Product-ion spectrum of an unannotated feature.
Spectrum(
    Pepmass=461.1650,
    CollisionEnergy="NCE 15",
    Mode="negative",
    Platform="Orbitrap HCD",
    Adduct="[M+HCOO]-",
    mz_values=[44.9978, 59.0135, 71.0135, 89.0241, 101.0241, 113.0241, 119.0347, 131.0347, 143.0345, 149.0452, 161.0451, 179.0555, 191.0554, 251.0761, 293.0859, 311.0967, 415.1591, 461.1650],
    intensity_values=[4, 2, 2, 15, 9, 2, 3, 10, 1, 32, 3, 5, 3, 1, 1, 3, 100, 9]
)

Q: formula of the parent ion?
C20H29O12-
Which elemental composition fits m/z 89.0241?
C3H5O3-
Characteristic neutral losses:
CH2O2 (formic acid from the adduct) to 415.1591
Diagnostic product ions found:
113.0241 = hexuronic-acid or hexose ring fragment
Identify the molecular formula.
C19H28O10
Likely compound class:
Carbohydrates and carbohydrate conjugates
Assigned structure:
OC1C(O)C(CO)OC(OCCc2ccccc2)C1OC1OCC(O)C(O)C1O
Which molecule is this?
Phenethyl 2-O-(beta-D-xylopyranosyl)-beta-D-glucopyranoside
